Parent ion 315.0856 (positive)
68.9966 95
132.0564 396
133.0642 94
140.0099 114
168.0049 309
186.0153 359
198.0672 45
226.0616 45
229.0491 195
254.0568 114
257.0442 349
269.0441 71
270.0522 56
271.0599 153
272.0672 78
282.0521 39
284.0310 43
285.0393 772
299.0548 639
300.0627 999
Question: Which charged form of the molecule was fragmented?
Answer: [M+H]+
Question: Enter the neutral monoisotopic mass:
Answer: 314.0790
Question: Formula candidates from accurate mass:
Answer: C17H14O6 (-2.3 ppm), C11H23O4PS2 (+2.5 ppm), C8H16FN4O6P (-2.6 ppm); 34 CHNOPSFCl formulas within 5 ppm
Question: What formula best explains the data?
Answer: C17H14O6
Question: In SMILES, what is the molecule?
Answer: COc1ccc(-c2coc3cc(O)c(OC)c(O)c3c2=O)cc1
Question: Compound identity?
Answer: Irisolidone
Question: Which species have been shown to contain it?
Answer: Pueraria montana, Iris tingitana, among others
Question: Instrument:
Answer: Orbitrap ID-X
Question: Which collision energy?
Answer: NCE 60
